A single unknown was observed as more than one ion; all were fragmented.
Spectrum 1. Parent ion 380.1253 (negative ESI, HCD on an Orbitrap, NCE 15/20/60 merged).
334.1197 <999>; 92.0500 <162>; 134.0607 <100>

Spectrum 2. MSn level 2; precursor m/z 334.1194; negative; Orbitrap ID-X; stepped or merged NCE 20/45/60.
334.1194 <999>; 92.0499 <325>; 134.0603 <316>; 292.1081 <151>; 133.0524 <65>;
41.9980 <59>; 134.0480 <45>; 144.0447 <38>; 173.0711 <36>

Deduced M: 335.1271 from 380.1253 as [M+HCOO]-, 335.1267 from 334.1194 as [M-H]-.
Q: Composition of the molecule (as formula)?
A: C19H17N3O3
Q: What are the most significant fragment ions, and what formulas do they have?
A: from the [M-H]- precursor, 292.1081 C17H14N3O2-; 134.0603 C8H8NO-; 133.0524 C8H7NO-; 92.0499 C6H6N-; 41.9980 CNO-
Q: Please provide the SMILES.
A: CC(=O)Nc1ccc(C(=O)NCc2cncc(-c3ccco3)c2)cc1
